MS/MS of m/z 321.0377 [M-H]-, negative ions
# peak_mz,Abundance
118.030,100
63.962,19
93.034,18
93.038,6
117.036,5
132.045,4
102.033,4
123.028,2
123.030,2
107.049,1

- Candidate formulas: C16H9F3O4 (-1.0 ppm), C14H14N2O3S2 (+1.2 ppm), C10H14ClF3O6 (+5.8 ppm), C10H14N2O8S (-6.6 ppm), C14H14F4S2 (-7.2 ppm); 96 CHNOPSFCl formulas within 10 ppm
- what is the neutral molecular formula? C14H14N2O3S2
- Annotated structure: Cc1ccc(CNS(=O)(=O)Cc2noc3ccccc23)s1
- MS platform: Bruker timsTOF Pro 2
- Energy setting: 60 eV
- CCS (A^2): 172.6
